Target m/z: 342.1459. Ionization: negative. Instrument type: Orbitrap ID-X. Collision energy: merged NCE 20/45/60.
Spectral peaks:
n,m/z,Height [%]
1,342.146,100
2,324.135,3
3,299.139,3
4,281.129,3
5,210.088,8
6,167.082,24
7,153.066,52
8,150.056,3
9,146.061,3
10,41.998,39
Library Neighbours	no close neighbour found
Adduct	[M-H]-
Formula	C18H21N3O4
Smiles	c1ccc2c(c1)CC(O)C2NC(=O)CN1C(=O)NC2(CCCC2)C1=O
